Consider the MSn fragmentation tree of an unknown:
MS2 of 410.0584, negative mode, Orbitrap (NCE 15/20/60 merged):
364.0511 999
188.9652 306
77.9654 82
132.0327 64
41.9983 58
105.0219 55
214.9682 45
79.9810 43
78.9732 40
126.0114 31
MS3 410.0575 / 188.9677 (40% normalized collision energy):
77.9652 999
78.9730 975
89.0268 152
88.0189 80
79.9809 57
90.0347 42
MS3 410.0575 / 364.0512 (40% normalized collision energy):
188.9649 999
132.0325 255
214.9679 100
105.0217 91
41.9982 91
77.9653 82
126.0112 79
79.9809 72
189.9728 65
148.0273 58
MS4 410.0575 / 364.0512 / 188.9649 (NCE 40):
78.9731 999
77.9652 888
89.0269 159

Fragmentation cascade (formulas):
C17H17ClN3O5S-, minus CH2O2 gives C16H15ClN3O3S-
adduct: [M+HCOO]-
formula: C16H16ClN3O3S
smiles: CC1Cc2ccccc2N1NC(=O)c1ccc(Cl)c(S(N)(=O)=O)c1
name: Indapamide
